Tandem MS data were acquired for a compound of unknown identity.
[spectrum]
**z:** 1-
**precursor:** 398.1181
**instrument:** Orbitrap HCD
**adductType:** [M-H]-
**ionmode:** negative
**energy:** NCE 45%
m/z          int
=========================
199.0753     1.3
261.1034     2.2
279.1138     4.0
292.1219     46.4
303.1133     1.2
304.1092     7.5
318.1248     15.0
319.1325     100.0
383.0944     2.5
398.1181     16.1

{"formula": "C20H21N3O4S", "smiles": "COc1cc(C)c(S(=O)(=O)Nc2cccc(-c3ccc(=O)n(C)n3)c2)cc1C"}
